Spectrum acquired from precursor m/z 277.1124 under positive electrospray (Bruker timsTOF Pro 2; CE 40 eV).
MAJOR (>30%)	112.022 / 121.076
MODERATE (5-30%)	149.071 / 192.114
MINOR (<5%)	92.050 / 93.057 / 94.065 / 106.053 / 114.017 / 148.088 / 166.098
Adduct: [M+H]+
Fragments: 192.114 C10H14N3O+, 149.071 C8H9N2O+, 121.076 C7H9N2+, 112.022 C5H6NS+, 106.053 C6H6N2+
Formula: C13H16N4OS
Groups: amide, aniline nitrogen, pyridine, thiazole
Smiles: CC(NC(=O)c1cc(N(C)C)ccn1)c1nccs1
